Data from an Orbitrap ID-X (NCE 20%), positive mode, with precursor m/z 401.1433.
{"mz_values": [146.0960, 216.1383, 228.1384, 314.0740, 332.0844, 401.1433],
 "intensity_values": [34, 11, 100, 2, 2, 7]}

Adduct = [M+H]+
Neutral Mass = 400.1354
Candidate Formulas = C16H30Cl2N2O3S (+1.5 ppm), C22H22ClFN2O2 (+1.6 ppm), C21H25N2O2PS (-3.5 ppm); 81 CHNOPSFCl formulas within 5 ppm
Formula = C22H22ClFN2O2
Fragments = 228.1384 C15H18NO+, 216.1383 C14H18NO+, 146.0960 C10H12N+
Groups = amide; benzene ring; aryl fluoride; aryl chloride
Smiles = O=C(NCc1ccc2c(c1)CCCN2C(=O)C1CCC1)c1cc(F)ccc1Cl
Name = 2-CHLORO-N-[(1-CYCLOBUTANECARBONYL-1,2,3,4-TETRAHYDROQUINOLIN-6-YL)METHYL]-5-FLUOROBENZAMIDE
